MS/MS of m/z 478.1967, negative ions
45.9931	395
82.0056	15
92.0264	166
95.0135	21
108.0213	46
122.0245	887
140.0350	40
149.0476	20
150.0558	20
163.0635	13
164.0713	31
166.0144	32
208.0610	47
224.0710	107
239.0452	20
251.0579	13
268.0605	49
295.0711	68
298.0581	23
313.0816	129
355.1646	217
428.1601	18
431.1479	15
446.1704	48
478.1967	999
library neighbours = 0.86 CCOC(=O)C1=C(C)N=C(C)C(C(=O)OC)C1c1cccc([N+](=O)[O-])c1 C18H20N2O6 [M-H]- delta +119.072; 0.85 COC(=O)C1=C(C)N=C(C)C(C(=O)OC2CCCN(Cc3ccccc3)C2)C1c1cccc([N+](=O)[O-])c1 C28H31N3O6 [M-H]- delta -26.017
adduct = [M-H]-
formula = C26H29N3O6
fragments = 446.1704 C25H24N3O5-; 355.1646 C20H23N2O4-; 313.0816 C16H13N2O5-; 295.0711 C16H11N2O4-; 268.0605 C15H10NO4-; 224.0710 C14H10NO2-; 122.0245 C6H4NO2-; 45.9931 NO2-
neutral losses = CH4O (methanol) to 446.1704
groups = ester; methoxy; tertiary amine; nitro; benzene ring
name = Nicardipine
smiles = C(CN(C)Cc1ccccc1)OC(=O)C1=C(C)NC(C)=C(C(=O)OC)C1c1cccc([N+](=O)[O-])c1
instrument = Orbitrap ID-X
collision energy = stepped or merged NCE 20/30/60
